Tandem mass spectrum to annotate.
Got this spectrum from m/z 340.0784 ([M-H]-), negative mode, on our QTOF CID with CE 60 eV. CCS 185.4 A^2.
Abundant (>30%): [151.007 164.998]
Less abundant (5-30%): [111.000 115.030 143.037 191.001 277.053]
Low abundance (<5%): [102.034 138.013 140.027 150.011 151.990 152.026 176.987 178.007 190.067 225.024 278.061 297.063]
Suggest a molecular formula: C14H14ClF2N5O
What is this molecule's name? N-[4-chloro-2-(1H-1,2,3,4-tetrazol-5-yl)phenyl]-2-(3,3-difluorocyclopentyl)acetamide
Structure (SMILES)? c1(-c2nnn[nH]2)cc(Cl)ccc1NC(=O)CC1CCC(F)(F)C1
